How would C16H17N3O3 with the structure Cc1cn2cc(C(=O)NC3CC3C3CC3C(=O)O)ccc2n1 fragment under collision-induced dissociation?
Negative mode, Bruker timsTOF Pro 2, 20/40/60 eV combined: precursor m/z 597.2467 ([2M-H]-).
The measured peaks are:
high, over 30%: 298.1204 [C16H16N3O3-]. mid, 5 to 30%: 131.0605 [C8H7N2-], 254.1308 [C15H16N3O-]. low, up to 5%: 226.1011, 174.0667 [C9H8N3O-].
